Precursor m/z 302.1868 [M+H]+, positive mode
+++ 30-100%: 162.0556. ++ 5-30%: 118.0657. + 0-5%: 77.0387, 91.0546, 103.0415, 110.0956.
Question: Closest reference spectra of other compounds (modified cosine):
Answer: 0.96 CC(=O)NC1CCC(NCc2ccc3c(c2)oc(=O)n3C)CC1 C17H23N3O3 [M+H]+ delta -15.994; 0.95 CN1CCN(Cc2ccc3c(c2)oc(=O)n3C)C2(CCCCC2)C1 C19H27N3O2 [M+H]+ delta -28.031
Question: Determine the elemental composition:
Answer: C17H23N3O2
Question: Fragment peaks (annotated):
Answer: 162.0556 C9H8NO2+; 118.0657 C8H8N+; 103.0415 C7H5N+
Question: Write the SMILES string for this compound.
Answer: CN1CCC2(CCN(Cc3ccc4c(c3)oc(=O)n4C)C2)C1
Question: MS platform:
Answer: Bruker timsTOF Pro 2
Question: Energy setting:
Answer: 40 eV
Question: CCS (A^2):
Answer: 178.3
